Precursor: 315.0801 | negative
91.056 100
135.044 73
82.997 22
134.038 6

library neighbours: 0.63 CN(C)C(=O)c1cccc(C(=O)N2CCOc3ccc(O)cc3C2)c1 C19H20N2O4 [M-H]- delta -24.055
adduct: [M-H]-
neutral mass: 316.0882
formula: C16H16N2O3S
precursor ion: C16H15N2O3S-
smiles: O=C(O)c1cccc(CN2CCNC(=O)C2c2cccs2)c1
instrument: Bruker timsTOF Pro 2
collision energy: 40 eV
ccs: 183.5
